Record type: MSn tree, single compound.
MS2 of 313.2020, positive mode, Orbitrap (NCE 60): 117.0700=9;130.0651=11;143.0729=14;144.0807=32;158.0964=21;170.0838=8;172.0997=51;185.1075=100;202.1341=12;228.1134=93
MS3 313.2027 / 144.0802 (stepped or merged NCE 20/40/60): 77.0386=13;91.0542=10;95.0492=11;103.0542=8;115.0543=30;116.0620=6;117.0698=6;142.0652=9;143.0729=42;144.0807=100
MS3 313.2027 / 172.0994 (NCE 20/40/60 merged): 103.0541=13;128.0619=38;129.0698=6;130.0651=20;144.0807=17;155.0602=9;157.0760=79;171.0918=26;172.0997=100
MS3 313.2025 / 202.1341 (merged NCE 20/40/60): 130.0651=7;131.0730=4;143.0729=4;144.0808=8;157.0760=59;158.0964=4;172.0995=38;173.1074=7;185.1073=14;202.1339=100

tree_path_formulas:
C18H25N4O+, minus C7H13N2O gives C11H12N2+
C18H25N4O+, minus C6H9NO gives C12H16N3+
{"adduct": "[M+H]+", "formula": "C18H24N4O", "smiles": "Cn1nccc1-c1ccc(CCNC(=O)NC2CCCC2)cc1"}
